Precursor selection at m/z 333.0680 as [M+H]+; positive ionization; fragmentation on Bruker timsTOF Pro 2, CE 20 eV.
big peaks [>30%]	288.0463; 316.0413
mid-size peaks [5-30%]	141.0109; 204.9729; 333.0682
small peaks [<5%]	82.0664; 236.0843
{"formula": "C13H17ClN2O4S", "smiles": "COc1ccc(Cl)c(S(=O)(=O)N2CC(C)C(C(N)=O)C2)c1", "name": "(3S,4S)-1-(2-chloro-5-methoxybenzenesulfonyl)-4-methylpyrrolidine-3-carboxamide"}
